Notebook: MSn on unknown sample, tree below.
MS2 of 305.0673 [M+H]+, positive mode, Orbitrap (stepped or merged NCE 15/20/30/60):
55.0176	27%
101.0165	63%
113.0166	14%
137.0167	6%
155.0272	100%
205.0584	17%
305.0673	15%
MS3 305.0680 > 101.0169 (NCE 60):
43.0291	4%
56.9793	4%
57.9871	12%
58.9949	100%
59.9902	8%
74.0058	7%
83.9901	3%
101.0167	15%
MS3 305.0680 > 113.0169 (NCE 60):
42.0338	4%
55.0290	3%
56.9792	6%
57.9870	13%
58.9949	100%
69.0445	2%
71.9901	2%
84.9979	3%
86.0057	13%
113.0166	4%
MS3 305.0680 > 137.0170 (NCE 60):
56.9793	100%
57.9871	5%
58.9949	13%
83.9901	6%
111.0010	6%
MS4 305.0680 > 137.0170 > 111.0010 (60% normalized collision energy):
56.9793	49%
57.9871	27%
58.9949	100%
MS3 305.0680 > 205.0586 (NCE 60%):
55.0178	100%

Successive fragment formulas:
C11H12F3N4OS+ -(C8H7F3N2O)-> C3H5N2S+
C11H12F3N4OS+ -(C7H7F3N2O)-> C4H5N2S+
C11H12F3N4OS+ -(C5H7F3N2O)-> C6H5N2S+ -(C2H2)-> C4H3N2S+
C11H12F3N4OS+ -(C3H4N2S)-> C8H8F3N2O+
Composition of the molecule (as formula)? C11H11F3N4OS
Structure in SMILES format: C(Cn1nc(C(F)(F)F)cc1C)C(=O)Nc1nccs1
